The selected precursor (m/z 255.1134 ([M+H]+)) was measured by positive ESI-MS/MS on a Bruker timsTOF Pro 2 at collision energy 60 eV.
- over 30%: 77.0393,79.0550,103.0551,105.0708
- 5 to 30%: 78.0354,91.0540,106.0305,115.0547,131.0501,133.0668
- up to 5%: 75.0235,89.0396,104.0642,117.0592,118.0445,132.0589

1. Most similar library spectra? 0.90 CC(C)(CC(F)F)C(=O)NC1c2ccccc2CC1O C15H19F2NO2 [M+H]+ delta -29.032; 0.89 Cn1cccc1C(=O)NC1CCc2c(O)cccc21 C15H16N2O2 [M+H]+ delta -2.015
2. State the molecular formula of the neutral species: C15H14N2O2
3. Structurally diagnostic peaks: 91.0540 = benzyl/tropylium, 77.0393 = phenyl
4. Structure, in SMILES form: C(#N)c1ccc(CNC2c3ccccc3CC2O)o1
